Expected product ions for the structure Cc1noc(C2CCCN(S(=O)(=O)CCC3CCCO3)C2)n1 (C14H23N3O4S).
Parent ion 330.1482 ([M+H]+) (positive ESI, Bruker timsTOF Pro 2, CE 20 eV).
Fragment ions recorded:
mz,intensity
163.0431,100
81.0699,23
330.1485,19
97.0649,9
168.1140,8
165.0401,6
